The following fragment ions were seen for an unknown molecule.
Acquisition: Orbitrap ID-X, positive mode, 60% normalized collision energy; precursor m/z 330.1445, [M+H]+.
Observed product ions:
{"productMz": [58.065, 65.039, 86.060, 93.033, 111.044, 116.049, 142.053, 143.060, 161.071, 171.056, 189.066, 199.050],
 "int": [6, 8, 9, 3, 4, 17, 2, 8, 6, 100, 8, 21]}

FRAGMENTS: 199.050 C11H7N2O2+; 171.056 C10H7N2O+; 116.049 C8H6N+; 86.060 C4H8NO+; 65.039 C5H5+
FORMULA: C17H19N3O4
RDBE: 10
SMILES: O=C(c1cccc(Oc2cnccn2)c1)N1CCOCC1CCO
